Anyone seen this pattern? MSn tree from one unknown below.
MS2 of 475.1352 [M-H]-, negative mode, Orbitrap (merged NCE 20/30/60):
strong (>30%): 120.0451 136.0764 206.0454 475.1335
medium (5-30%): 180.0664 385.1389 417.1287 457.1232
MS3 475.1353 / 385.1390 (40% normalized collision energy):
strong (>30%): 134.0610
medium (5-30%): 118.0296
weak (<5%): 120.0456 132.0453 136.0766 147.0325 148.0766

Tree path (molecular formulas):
C22H23N2O10-, minus C2H2O4 gives C20H21N2O6-
FORMULA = C22H24N2O10
CLASS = Organic acids and derivatives > Carboxylic acids and derivatives > Tetracarboxylic acids and derivatives
SMILES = O=C(O)CN(CC(=O)O)c1ccccc1OCCOc1ccccc1N(CC(=O)O)CC(=O)O
NAME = BAPTA
